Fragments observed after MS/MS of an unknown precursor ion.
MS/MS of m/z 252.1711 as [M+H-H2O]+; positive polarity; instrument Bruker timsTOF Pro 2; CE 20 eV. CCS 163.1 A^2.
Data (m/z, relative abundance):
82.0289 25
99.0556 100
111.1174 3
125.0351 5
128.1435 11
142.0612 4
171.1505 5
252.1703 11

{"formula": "C13H23N3O3", "smiles": "CCCC(O)(CCC)CNC(=O)Nc1cc(C)no1", "name": "3-(2-hydroxy-2-propylpentyl)-1-(3-methyl-1,2-oxazol-5-yl)urea"}
